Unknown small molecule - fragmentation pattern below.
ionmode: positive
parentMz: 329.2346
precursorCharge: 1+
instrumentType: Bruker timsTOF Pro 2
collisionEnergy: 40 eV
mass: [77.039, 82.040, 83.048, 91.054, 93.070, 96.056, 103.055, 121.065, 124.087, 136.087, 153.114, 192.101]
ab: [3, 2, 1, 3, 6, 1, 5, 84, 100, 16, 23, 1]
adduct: [M+H]+
neutral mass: 328.2263
fragments: 153.114 C7H13N4+, 136.087 C7H10N3+, 124.087 C6H10N3+, 121.065 C8H9O+, 103.055 C8H7+, 93.070 C7H9+, 77.039 C6H5+
formula: C19H28N4O
rdbe: 8
groups: secondary amine; benzene ring
smiles: CC(NCc1nnc2n1CCCC2)c1ccc(OC(C)(C)C)cc1
